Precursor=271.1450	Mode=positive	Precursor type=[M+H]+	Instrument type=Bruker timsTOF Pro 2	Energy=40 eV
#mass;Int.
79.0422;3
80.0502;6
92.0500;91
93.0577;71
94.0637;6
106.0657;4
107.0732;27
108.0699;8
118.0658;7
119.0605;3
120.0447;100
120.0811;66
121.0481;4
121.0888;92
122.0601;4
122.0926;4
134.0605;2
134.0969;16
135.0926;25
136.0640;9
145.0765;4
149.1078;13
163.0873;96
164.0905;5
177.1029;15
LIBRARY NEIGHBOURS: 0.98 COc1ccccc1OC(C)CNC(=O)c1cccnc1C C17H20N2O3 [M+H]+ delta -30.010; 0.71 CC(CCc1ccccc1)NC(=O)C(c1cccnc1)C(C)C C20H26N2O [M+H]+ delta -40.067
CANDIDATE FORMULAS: C16H18N2O2 (+3.3 ppm), C11H19ClN6 (+6.5 ppm), C11H24FO4P (-7.0 ppm); 19 CHNOPSFCl formulas within 10 ppm
FORMULA: C16H18N2O2
FRAGMENTS: 163.0873 C9H11N2O+; 135.0926 C8H11N2+; 121.0888 C8H11N+; 120.0811 C8H10N+; 120.0447 C7H6NO+; 107.0732 C7H9N+; 93.0577 C6H7N+; 92.0500 C6H6N+
SMILES: n1cccc(C(=O)NCC(C)Oc2ccccc2)c1C
